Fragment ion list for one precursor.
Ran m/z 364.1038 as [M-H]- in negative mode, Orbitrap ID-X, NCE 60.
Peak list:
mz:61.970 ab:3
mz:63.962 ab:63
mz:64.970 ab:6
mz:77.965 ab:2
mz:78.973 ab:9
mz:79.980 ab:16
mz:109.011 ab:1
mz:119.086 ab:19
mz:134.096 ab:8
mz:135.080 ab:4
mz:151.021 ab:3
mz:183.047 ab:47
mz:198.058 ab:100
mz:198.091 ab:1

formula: C18H23NO3S2
smiles: Cc1cc(C)c(S(=O)(=O)NCC2(O)CCCc3sccc32)cc1C
name: N-[(4-hydroxy-4,5,6,7-tetrahydro-1-benzothiophen-4-yl)methyl]-2,4,5-trimethylbenzene-1-sulfonamide
